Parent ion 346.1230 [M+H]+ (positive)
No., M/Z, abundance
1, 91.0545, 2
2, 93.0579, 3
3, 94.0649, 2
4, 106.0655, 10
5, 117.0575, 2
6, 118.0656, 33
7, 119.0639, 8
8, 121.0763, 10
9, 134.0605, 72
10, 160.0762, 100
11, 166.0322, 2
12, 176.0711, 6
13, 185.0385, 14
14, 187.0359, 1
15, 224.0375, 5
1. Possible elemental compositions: C17H19N3O3S (+2.9 ppm), C14H17F2N3O5 (+6.1 ppm), C14H15N7O4 (-8.2 ppm), C9H17F6N3O4 (+9.8 ppm); 72 CHNOPSFCl formulas within 10 ppm
2. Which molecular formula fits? C17H19N3O3S
3. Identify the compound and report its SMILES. CC(=O)N1CCc2cc(S(=O)(=O)NCCc3ccccn3)ccc21
4. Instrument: Bruker timsTOF Pro 2
5. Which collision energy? 40 eV
6. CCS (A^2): 182.9
